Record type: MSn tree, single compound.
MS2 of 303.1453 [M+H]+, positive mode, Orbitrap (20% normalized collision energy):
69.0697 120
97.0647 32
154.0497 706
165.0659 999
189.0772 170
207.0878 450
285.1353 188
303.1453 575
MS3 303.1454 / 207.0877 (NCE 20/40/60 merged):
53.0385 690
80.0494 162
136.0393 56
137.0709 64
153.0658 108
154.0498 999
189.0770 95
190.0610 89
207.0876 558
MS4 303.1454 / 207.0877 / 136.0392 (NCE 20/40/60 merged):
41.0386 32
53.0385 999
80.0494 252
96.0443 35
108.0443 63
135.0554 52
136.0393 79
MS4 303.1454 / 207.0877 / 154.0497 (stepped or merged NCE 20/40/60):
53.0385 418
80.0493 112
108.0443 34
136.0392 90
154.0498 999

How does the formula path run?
C15H19N4O3+, minus C6H8O gives C9H11N4O2+, minus C2H5N3 gives C7H6NO2+
1. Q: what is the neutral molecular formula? C15H18N4O3
2. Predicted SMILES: O=C(NCc1noc(C2CCCC2)n1)c1coc(C2CC2)n1
